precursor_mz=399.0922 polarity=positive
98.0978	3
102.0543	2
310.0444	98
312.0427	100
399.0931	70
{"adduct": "[M+H]+", "formula": "C17H23BrN2O4", "name": "2-({1-[2-(3-bromophenoxy)acetyl]azepan-4-yl}(methyl)amino)acetic acid", "smiles": "CN(CC(=O)O)C1CCCN(C(=O)COc2cccc(Br)c2)CC1", "instrument": "Bruker timsTOF Pro 2", "collision_energy": "20 eV", "ccs": "176.2"}
